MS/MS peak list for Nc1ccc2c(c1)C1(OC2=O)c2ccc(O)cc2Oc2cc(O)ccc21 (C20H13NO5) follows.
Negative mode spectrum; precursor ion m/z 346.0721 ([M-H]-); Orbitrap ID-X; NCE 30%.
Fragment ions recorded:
258.0912 [51] "C18H12NO-"
260.0706 [140]
274.0860 [29] "C18H12NO2-"
300.0653 [98] "C19H10NO3-"
301.0730 [999] "C19H11NO3-"
302.0808 [745] "C19H12NO3-"
346.0702 [279] "C20H12NO5-"
